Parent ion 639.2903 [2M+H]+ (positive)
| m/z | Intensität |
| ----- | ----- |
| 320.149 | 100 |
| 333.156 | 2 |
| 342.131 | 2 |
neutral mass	319.1420
formula	C17H21NO5
fragments	320.149 C17H22NO5+
rdbe	8
instrument	Bruker timsTOF Pro 2
collision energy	20 eV
ccs	236.7
